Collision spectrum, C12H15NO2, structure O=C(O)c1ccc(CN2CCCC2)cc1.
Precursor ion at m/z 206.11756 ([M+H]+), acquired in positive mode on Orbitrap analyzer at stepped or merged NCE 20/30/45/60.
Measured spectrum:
m/e	Relative intensity	assignment
206.11762	0.926	C12H16NO2+
135.04436	0.792	C8H7O2+
107.04943	1.000	C7H7O+
95.04937	0.087	C6H7O+
79.05435	0.054	C6H7+
70.06503	0.126	C4H8N+
